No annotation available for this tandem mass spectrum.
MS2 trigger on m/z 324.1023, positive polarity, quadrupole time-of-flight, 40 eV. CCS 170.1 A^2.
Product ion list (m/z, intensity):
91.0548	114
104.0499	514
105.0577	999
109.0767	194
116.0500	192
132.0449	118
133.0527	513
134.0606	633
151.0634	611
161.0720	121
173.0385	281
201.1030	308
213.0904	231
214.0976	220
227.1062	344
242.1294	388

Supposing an [M+H]+ ion, M works out to 324.1023 - 1.0073 = 323.0950 Da.
Elemental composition C14H17N3O4S (+3.2 ppm, RDBE 8), picked from 65 formulas within 10 ppm.
Explained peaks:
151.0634 C8H9NO2+, loss of C6H9N2O2S
134.0606 C8H8NO+, loss of C6H10N2O3S
133.0527 C8H7NO+, loss of C6H11N2O3S
116.0500 C8H6N+, loss of C6H12N2O4S
109.0767 C6H9N2+, loss of C8H9NO4S
105.0577 C7H7N+, loss of C7H11N2O4S
104.0499 C7H6N+, loss of C7H12N2O4S
Fragment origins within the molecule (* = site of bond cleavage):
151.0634 *N(C)c1ccccc1C(=O)O
134.0606 *C(=O)c1ccccc1N(*)C
133.0527 *C(=O)c1ccccc1N(*)C
109.0767 *c1cn(CC)c(C)n1
Final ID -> CCn1cc(S(=O)(=O)N(C)c2ccccc2C(=O)O)nc1C | C14H17N3O4S
Other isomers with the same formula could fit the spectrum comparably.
